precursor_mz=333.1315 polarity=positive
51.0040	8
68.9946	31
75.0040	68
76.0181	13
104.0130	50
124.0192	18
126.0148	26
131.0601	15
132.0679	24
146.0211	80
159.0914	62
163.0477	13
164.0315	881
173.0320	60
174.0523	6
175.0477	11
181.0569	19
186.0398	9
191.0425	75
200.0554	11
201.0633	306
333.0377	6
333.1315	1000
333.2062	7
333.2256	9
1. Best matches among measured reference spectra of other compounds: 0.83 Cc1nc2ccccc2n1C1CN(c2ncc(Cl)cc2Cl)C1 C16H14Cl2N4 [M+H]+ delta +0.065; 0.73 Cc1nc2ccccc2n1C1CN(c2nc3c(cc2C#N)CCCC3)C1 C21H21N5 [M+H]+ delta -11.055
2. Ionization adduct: [M+H]+
3. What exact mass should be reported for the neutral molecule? 332.1249
4. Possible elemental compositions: C7H13F5N10 (-0.8 ppm), C14H22ClFN4S (+1.4 ppm), C17H15F3N4 (-2.0 ppm), C12H24ClF2N2O2P (+3.1 ppm), C14H24F4S2 (-4.0 ppm); 32 CHNOPSFCl formulas within 5 ppm
5. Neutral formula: C17H15F3N4
6. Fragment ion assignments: 201.0633 C9H8F3N2+; 159.0914 C10H11N2+; 146.0211 C6H3F3N+
7. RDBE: 11
8. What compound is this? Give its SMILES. Cc1nc2ccccc2n1C1CN(c2cc(C(F)(F)F)ccn2)C1
9. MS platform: Orbitrap ID-X, MSn scans merged into one pseudo-MS2
10. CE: NCE 15/20/30/40/60 merged
